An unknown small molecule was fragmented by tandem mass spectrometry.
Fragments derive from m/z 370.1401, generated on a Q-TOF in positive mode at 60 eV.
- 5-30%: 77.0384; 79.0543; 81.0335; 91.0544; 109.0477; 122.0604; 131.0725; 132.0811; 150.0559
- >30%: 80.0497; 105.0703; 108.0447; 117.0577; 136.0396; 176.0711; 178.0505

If [M+H]+ is correct, the neutral compound is 370.1401 - 1.0073 = 369.1328 Da.
Accurate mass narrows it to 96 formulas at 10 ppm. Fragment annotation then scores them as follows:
C12H19N9O3S -0.9 ppm, 96%
C19H19N3O5 +1.0 ppm, 96%
C16H20FN3O6 -2.1 ppm, 96%
C14H20ClN7O3 +3.3 ppm, 96%
C17H24NO6P -3.5 ppm, 96%
Result: C19H19N3O5 (+1.0 ppm, RDBE 12). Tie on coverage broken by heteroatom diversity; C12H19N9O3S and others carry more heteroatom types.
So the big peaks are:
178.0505 C9H8NO3+, loss of C10H12N2O2
176.0711 C10H10NO2+, loss of C9H10N2O3
117.0577 C8H7N+, loss of C11H13N2O5
108.0447 C6H6NO+, loss of C13H14N2O4
80.0497 C5H6N+, loss of C14H14N2O5
The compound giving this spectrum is 5-acetamido-2-hydroxy-N-{[3-(2-oxo-1,3-oxazolidin-3-yl)phenyl]methyl}benzamide, C19H19N3O5, SMILES CC(=O)Nc1ccc(O)c(C(=O)NCc2cccc(N3CCOC3=O)c2)c1.
